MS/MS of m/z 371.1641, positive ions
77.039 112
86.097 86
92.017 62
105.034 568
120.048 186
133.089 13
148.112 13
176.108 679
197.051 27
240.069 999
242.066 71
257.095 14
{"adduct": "[M+H]+", "formula": "C17H26N2O5S", "smiles": "CCN(CC)S(=O)(=O)c1ccc(C(=O)NC(C(=O)O)C(C)(C)C)cc1", "name": "2-{[4-(diethylsulfamoyl)phenyl]formamido}-3,3-dimethylbutanoic acid", "instrument": "Bruker timsTOF Pro 2", "collision_energy": "40 eV", "ccs": "194.4"}
